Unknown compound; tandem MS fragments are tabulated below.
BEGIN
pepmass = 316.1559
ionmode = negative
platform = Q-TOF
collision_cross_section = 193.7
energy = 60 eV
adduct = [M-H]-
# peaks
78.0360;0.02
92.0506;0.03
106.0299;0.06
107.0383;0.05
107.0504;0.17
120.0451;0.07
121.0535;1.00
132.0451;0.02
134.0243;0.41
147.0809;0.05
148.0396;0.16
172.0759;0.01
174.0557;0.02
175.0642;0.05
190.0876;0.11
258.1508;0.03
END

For [M-H]- the neutral molecule weighs 316.1559 + 1.0073 = 317.1632.
Accurate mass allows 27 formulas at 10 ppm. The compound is C18H23NO4 (+1.5 ppm, 8 rings plus double bonds).
Candidate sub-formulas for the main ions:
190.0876 C11H12NO2-, loss of C7H10O2
148.0396 C8H6NO2-, loss of C10H16O2
134.0243 C7H4NO2-, loss of C11H18O2
121.0535 C7H7NO-, loss of C11H15O3
107.0504 C7H7O-, loss of C11H15NO3
Confirmed: CC1=CCC(C)(C(=O)Nc2ccc(OCC(=O)O)cc2C)CC1 (C18H23NO4).
Note: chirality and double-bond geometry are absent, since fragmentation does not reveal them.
